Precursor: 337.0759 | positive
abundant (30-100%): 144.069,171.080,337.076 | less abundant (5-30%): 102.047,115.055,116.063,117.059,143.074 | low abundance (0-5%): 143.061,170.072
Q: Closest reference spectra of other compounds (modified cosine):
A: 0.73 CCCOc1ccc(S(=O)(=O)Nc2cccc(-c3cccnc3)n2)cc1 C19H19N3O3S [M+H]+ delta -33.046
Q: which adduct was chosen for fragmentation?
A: [M+H]+
Q: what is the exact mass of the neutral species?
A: 336.0681
Q: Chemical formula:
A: C17H12N4O2S
Q: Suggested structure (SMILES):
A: N#Cc1cccc(S(=O)(=O)Nc2ccc(-c3ccccc3)nn2)c1
Q: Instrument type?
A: Bruker timsTOF Pro 2
Q: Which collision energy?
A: stepped 20/40/60 eV
Q: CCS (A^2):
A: 183.5
